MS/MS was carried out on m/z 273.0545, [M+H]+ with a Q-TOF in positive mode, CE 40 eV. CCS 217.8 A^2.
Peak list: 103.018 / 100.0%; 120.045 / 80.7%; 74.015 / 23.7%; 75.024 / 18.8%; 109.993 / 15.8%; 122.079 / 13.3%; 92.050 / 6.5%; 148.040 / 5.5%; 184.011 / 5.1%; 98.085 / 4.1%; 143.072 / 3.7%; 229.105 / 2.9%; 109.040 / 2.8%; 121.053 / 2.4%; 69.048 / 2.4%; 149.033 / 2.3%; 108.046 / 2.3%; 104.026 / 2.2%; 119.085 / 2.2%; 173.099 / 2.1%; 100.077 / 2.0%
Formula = C10H12N2O5S
Smiles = NC(=O)c1ccc(S(=O)(=O)NCCC(=O)O)cc1
